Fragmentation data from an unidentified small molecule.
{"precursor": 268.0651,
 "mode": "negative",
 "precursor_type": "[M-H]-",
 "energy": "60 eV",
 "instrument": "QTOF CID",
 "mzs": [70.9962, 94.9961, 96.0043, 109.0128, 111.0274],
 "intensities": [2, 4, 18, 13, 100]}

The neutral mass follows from [M-H]- as 268.0651 + 1.0073 = 269.0724 Da.
Neutral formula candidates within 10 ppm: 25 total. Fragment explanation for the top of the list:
C12H15NO4S +0.7 ppm, 100%
C13H11N5S -4.2 ppm, 100%
C7H10F3N5O3 -4.5 ppm, 100%
C9H13F2NO6 +4.8 ppm, 100%
C13H16FNS2 +5.8 ppm, 100%
Tie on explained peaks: C12H15NO4S vs C13H11N5S. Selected C12H15NO4S at +0.7 ppm, RDBE 6.
Consistent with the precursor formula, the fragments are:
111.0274 C6H7S-, loss of C6H7NO4
109.0128 C6H5S-, loss of C6H9NO4
96.0043 C5H4S-, loss of C7H10NO4
94.9961 C5H3S-, loss of C7H11NO4
Explained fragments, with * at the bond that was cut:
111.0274 *c1cc(C)sc1C
109.0128 *c1cc(C)sc1C
Everything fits Cc1cc(C(=O)N2CCOCC2C(=O)O)c(C)s1, a C12H15NO4S molecule.
